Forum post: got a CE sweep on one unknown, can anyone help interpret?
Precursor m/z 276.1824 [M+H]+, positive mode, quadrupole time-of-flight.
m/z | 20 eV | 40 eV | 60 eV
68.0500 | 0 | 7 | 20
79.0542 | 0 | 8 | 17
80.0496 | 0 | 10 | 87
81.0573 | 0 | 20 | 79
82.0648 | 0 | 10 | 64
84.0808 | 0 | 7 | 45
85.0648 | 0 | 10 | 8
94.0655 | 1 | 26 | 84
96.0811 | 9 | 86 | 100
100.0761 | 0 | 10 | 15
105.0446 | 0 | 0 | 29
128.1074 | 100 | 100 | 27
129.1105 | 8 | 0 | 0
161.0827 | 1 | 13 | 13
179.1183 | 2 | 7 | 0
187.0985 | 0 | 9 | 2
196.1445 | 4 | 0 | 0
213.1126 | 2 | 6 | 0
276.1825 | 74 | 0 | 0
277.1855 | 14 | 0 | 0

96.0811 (C6H10N+) becomes the base peak at high energy, while 128.1074 (C7H14NO+) holds that role at low energy.
- From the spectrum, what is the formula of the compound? C14H21N5O
- Identify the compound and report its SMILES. COC1CC(CN(C)c2nc(C)cc(C#N)n2)N(C)C1
- Record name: 2-({[(2S,4S)-4-methoxy-1-methylpyrrolidin-2-yl]methyl}(methyl)amino)-6-methylpyrimidine-4-carbonitrile
